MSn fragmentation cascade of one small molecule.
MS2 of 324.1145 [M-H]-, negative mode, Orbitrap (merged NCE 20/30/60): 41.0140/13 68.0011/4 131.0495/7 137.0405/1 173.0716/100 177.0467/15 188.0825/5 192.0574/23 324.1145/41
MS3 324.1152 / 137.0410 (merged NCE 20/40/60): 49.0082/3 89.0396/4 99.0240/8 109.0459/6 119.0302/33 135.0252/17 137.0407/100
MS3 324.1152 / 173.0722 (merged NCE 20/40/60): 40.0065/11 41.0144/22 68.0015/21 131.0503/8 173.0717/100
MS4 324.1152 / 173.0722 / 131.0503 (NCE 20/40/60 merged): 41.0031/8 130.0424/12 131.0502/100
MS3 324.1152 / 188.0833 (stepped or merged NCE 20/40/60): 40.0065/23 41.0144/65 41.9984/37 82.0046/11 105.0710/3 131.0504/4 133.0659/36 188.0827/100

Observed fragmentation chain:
C18H15FN3O2-, minus C8H5FO gives C10H10N3O-
1. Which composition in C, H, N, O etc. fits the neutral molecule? C18H16FN3O2
2. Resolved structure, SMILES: Cc1ccc(CC(=O)Nc2nnc(Cc3ccc(F)cc3)o2)cc1
